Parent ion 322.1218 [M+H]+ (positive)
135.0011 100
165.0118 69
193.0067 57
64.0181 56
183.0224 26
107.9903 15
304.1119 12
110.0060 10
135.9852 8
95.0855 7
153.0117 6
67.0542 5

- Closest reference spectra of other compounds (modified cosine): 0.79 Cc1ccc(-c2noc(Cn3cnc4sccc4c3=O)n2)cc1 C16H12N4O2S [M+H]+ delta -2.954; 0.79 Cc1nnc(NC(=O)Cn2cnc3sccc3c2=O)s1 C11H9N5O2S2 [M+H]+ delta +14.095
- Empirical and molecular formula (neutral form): C15H19N3O3S
- Fragment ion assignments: 193.0067 C8H5N2O2S+, 165.0118 C7H5N2OS+, 135.0011 C6H3N2S+
- Structure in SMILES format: O=C(Cn1cnc2sccc2c1=O)NCC1(O)CCCCC1
- Instrument: Orbitrap ID-X, MSn scans merged into one pseudo-MS2
- CE: NCE 15/20/30/40/60 merged
